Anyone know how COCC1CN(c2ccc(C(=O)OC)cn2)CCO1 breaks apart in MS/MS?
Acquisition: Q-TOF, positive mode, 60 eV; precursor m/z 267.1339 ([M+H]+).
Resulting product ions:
78.035 -> I=45; 92.050 -> I=65; 93.021 -> I=59; 93.045 -> I=19; 104.050 -> I=13; 105.045 -> I=12; 106.029 -> I=11; 117.045 -> I=34; 119.061 -> I=100; 120.045 -> I=40; 121.040 -> I=12; 131.061 -> I=51; 133.040 -> I=11; 136.040 -> I=76; 147.056 -> I=25; 165.066 -> I=16; 177.066 -> I=33; 179.082 -> I=20; 191.082 -> I=10
CCS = 158.8
